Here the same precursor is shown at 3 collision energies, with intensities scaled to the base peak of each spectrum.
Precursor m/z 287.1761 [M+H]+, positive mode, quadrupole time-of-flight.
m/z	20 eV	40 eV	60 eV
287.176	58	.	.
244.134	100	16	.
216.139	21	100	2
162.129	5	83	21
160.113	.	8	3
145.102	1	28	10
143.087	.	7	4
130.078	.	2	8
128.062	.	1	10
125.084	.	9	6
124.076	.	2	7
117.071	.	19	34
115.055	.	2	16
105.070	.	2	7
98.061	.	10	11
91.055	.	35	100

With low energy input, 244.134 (C15H18NO2+) is the prominent product ion; with high energy input, 91.055 (C7H7+) is.
1. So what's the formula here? C17H22N2O2
2. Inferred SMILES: CN1CC(C(=O)N2CCC(Cc3ccccc3)C2)CC1=O
